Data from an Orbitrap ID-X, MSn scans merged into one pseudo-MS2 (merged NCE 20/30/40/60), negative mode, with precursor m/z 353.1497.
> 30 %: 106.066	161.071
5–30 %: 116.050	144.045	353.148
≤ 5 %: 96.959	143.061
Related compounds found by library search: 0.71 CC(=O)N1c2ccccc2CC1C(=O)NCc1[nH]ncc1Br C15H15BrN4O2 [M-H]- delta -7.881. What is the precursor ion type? [M-H]-. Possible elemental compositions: C21H23FN2S (+1.1 ppm), C14H31N2O2PS2 (+1.5 ppm), C11H21F3N8S (+2.2 ppm), C20H22N2O4 (-2.8 ppm), C14H27ClN2O6 (+3.4 ppm); 31 CHNOPSFCl formulas within 5 ppm. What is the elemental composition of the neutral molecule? C20H22N2O4. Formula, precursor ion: C20H21N2O4-. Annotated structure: O=C(CCc1cccc(OC)c1OC)NC1Cc2ccccc2NC1=O.
